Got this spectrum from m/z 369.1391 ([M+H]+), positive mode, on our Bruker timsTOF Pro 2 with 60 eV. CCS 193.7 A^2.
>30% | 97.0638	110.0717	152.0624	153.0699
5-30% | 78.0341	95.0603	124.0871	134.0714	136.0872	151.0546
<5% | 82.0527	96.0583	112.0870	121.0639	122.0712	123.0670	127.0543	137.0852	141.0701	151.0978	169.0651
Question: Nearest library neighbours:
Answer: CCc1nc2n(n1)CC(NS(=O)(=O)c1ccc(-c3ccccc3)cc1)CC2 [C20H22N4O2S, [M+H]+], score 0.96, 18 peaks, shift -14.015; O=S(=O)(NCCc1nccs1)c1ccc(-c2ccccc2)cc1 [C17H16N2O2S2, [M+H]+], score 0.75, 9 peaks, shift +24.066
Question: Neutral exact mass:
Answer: 368.1307
Question: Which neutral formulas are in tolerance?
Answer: C16H27ClFO4P (-0.3 ppm), C11H24F3N2O6P (-1.6 ppm), C19H20N4O2S (+3.1 ppm), C13H25ClN4O4S (+9.0 ppm); 103 CHNOPSFCl formulas within 10 ppm
Question: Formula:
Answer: C19H20N4O2S
Question: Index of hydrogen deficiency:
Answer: 12
Question: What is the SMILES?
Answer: Cc1nc2n(n1)CC(NS(=O)(=O)c1ccc(-c3ccccc3)cc1)CC2
